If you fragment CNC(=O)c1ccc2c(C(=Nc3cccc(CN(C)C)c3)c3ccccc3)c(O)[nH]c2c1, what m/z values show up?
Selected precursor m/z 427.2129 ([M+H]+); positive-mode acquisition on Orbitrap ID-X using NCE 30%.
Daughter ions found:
strong (>30%): 325.133 [C22H17N2O+] 382.155 [C24H20N3O2+]
medium (5-30%): 279.113 297.138 [C21H17N2+] 351.112 [C23H15N2O2+] 427.212 [C26H27N4O2+]
weak (<5%): 222.091 323.118 [C22H15N2O+] 396.171 [C25H22N3O2+]
